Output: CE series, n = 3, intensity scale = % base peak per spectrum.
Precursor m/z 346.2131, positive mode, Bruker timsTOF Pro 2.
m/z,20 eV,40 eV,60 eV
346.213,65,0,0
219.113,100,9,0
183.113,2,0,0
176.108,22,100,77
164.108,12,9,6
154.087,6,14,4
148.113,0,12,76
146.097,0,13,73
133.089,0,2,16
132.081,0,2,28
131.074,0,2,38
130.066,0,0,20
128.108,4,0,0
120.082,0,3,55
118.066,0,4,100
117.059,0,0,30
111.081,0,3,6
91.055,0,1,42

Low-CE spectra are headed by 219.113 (C12H15N2O2+); high-CE spectra are headed by 118.066 (C8H8N+).
ADDUCT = [M+H]+
FRAGMENTS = 219.113 C12H15N2O2+; 176.108 C11H14NO+; 164.108 C10H14NO+; 154.087 C8H12NO2+; 148.113 C10H14N+; 146.097 C10H12N+; 133.089 C9H11N+; 132.081 C9H10N+
FORMULA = C19H27N3O3
SMILES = O=C(NCc1ccccc1N1CCOCC1)N1CCC2(CCOC2)C1
